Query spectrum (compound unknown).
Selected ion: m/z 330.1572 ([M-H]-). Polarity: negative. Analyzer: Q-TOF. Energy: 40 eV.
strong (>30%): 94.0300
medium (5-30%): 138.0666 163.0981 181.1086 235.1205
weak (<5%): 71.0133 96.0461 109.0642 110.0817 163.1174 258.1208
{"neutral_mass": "331.1644", "formula": "C16H21N5O3", "rdbe": "9", "smiles": "CCc1n[nH]c(C2CN(C(=O)CCn3ccccc3=O)CCO2)n1"}
